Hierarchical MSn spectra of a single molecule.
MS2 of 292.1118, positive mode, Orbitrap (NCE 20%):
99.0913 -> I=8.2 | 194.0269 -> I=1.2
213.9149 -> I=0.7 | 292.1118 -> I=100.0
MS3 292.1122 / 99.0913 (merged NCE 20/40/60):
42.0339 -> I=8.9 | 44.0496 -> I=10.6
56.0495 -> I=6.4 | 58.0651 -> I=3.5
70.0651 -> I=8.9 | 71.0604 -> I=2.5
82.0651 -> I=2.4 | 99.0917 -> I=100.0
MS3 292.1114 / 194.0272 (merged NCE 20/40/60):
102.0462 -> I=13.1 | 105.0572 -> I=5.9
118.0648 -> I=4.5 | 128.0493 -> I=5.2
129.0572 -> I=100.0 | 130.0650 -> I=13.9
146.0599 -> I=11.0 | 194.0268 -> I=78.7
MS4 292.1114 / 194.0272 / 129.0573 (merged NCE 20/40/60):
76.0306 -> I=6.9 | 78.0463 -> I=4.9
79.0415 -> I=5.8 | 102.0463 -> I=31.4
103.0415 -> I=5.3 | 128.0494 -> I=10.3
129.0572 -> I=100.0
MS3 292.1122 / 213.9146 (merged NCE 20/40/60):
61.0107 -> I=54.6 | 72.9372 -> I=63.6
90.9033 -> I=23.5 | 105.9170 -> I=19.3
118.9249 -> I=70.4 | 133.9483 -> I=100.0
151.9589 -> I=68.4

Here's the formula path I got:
C14H18N3O2S+, minus C9H7NO2S gives C5H11N2+
C14H18N3O2S+, minus C5H10N2 gives C9H8NO2S+, minus HO2S gives C9H7N+
Selected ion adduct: [M+H]+
Top-ranked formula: C14H17N3O2S
Structural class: Isoquinolines and derivatives
Compound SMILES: O=S(=O)(c1cccc2cnccc12)N1CCCNCC1
State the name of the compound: Fasudil
